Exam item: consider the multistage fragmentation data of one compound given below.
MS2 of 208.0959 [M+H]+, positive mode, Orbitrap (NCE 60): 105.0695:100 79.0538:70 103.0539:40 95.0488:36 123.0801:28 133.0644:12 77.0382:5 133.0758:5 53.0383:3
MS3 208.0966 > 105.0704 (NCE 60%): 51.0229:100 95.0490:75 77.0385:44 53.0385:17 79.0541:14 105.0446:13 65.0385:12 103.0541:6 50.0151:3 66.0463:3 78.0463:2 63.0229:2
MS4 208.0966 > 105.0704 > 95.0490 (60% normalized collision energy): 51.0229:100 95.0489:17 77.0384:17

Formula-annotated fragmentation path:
C11H14NO3+ -(C3H5NO3)-> C8H9+
{"formula": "C11H13NO3", "smiles": "c1c(C)cc(C)cc1C(=O)NCC(=O)O", "name": "3,5-dimethylbenzoic acid glycine"}
